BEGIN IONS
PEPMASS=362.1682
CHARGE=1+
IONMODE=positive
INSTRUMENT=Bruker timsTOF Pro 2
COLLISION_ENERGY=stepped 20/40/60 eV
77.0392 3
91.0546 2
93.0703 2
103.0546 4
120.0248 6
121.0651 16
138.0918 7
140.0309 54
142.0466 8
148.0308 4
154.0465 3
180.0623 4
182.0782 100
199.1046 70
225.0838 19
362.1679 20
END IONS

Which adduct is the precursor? [M+H]+
Monoisotopic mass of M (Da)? 361.1602
What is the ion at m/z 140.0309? C7H4F2N+
Composition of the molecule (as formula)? C19H21F2N3O2
RDBE: 10
Predicted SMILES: O=C(NCCc1cccc(O)c1)NC1CCN(c2c(F)cccc2F)C1
State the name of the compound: 3-[1-(2,6-difluorophenyl)pyrrolidin-3-yl]-1-[2-(3-hydroxyphenyl)ethyl]urea
